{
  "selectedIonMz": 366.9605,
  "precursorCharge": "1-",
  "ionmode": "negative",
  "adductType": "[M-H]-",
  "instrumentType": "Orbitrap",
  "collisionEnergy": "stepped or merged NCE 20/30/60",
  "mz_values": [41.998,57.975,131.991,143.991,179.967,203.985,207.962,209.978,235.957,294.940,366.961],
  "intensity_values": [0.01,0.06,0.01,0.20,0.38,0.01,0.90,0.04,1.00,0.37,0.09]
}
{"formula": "C14H9ClN2O4S2", "smiles": "c1cc(Cl)cc2c1=NC(=O)C=2c1sc(=S)n(CCC(=O)O)c1O"}
